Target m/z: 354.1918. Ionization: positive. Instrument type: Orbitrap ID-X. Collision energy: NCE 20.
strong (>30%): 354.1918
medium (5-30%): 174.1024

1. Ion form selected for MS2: [M+H]+
2. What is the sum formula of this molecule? C19H23N5O2
3. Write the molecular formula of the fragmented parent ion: C19H24N5O2+
4. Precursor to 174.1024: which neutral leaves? C9H12N2O2
5. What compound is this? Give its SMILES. CCOc1ncccc1C(=O)N(C)C1CN(c2cc3c(nn2)CCC3)C1
